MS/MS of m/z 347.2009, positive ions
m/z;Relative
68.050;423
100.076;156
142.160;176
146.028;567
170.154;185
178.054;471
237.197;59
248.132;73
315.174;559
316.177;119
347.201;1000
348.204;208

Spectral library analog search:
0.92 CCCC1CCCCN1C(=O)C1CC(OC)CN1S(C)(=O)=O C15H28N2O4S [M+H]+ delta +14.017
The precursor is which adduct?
[M+H]+
MolecularFormula:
C16H30N2O4S
Formula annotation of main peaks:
315.174 C15H27N2O3S+; 237.197 C14H25N2O+; 178.054 C6H12NO3S+; 170.154 C10H20NO+; 146.028 C5H8NO2S+; 142.160 C9H20N+; 100.076 C5H10NO+; 68.050 C4H6N+
Precursor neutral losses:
CH4O (methanol) to 315.174
Any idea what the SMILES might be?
COC1CC(C(=O)N2CCCC(C(C)(C)C)C2)N(S(C)(=O)=O)C1
Which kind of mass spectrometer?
Bruker timsTOF Pro 2
Collision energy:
20/40/60 eV combined
Collision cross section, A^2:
181.4
